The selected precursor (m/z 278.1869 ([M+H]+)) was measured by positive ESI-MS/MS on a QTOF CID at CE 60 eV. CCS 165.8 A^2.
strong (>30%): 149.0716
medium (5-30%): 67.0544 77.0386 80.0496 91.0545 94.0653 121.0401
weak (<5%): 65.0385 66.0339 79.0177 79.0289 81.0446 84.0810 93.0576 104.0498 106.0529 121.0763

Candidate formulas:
C8H23N9S (-0.3 ppm), C12H24FN3O3 (-2.0 ppm), C15H23N3O2 (+2.2 ppm), C13H28NO3P (-3.8 ppm), C14H28ClNO2 (-4.4 ppm); 7 CHNOPSFCl formulas within 10 ppm
What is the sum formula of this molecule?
C15H23N3O2
Major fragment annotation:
149.0716 C8H9N2O+; 121.0401 C6H5N2O+; 94.0653 C6H8N+
Inferred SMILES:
CCOCC1CCN(C(=O)c2[nH]nc3c2CCCC3)C1
Putative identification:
3-[3-(ethoxymethyl)pyrrolidine-1-carbonyl]-4,5,6,7-tetrahydro-2H-indazole
